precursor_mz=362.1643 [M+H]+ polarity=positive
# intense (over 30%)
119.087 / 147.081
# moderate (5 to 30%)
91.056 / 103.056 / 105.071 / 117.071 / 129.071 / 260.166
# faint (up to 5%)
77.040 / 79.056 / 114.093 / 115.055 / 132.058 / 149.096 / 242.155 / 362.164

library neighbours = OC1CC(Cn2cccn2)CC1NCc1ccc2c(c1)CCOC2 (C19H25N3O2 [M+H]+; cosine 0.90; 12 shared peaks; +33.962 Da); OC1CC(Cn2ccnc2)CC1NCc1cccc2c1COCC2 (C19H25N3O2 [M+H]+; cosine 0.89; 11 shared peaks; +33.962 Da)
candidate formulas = C11H22F3N5O5 (-0.8 ppm), C19H24ClN3O2 (+3.7 ppm), C14H30ClFNO4P (-4.1 ppm), C24H24ClN (-7.5 ppm); 66 CHNOPSFCl formulas within 10 ppm
formula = C19H24ClN3O2
fragments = 147.081 C10H11O+, 119.087 C9H11+, 91.056 C7H7+
smiles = OC1CC(Cn2cc(Cl)cn2)CC1NCc1cccc2c1COCC2
instrument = Bruker timsTOF Pro 2
collision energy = 40 eV
ccs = 184.5
